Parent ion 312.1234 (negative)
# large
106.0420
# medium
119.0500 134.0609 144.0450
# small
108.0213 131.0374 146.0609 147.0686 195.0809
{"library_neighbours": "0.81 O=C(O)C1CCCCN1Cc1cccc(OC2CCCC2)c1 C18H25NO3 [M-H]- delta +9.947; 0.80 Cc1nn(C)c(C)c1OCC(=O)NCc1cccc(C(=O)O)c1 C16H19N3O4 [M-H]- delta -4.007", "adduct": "[M-H]-", "neutral_mass": "313.1314", "candidate_formulas": "C18H19NO4 (-2.3 ppm), C10H21ClFN5O3 (-3.3 ppm), C9H18F3N7S (+3.3 ppm), C11H25ClN3O3P (-4.9 ppm); 19 CHNOPSFCl formulas within 5 ppm", "formula": "C18H19NO4", "fragments": "146.0609 C9H8NO-; 144.0450 C9H6NO-; 134.0609 C8H8NO-; 119.0500 C8H7O-; 106.0420 C7H6O-", "class": "Amino acids, peptides, and analogues", "groups": "carboxylic acid, amide, methoxy, benzene ring", "smiles": "O=C(c1ccccc1)N(C)C(Cc1ccccc1OC)C(=O)O", "instrument": "Orbitrap ID-X", "collision_energy": "60% (normalized)"}
